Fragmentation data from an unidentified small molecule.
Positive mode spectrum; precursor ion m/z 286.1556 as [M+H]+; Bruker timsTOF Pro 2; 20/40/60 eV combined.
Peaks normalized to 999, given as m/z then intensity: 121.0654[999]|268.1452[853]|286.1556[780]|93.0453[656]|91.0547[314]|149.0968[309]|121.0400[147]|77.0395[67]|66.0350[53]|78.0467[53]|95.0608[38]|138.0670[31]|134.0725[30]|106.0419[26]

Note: [M+H]+ assumed; M = 286.1556 - 1.0073 = 285.1483 Da.
Within 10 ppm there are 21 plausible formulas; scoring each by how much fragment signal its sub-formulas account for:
C13H20FN3O3 -1.9 ppm, 100%
C16H19N3O2 +2.1 ppm, 100%
C14H24NO3P -3.7 ppm, 100%
C15H24ClNO2 -4.3 ppm, 99%
C9H16FN9O +7.5 ppm, 100%
Candidate C16H19N3O2 preferred (+2.1 ppm, RDBE 9); candidates such as C13H20FN3O3 achieve the same coverage only with more heteroatom kinds.
Given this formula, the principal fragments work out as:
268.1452 C16H18N3O+, loss of water (H2O)
149.0968 C10H13O+, loss of C6H7N3O
121.0654 C8H9O+, loss of C8H11N3O
121.0400 C6H5N2O+, loss of C10H15NO
93.0453 C5H5N2+, loss of C11H15NO2
91.0547 C7H7+, loss of C9H13N3O2; benzyl/tropylium
77.0395 C6H5+, loss of C10H15N3O2; phenyl
Substructure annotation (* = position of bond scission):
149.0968 *CCCc1cccc(OC)c1
121.0654 *Cc1cccc(OC)c1
121.0400 *C(=O)c1cnc(C)cn1
93.0453 *c1cnc(C)cn1
Our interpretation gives N-[3-(3-methoxyphenyl)propyl]-5-methylpyrazine-2-carboxamide (C16H19N3O2): COc1cccc(CCCNC(=O)c2cnc(C)cn2)c1
